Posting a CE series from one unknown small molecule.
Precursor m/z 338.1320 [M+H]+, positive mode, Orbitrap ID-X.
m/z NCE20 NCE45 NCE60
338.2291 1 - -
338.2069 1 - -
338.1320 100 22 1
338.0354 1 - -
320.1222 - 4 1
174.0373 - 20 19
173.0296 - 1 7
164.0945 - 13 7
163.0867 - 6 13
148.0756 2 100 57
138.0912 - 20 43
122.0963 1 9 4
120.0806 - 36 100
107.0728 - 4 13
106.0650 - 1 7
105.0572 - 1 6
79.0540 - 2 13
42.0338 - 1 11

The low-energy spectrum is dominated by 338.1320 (C19H20N3OS+), the high-energy spectrum by 120.0806 (C8H10N+).
Q: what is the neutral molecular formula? C19H19N3OS
Please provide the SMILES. CN(C)c1cccc(C(=O)NCc2cncc(-c3cccs3)c2)c1
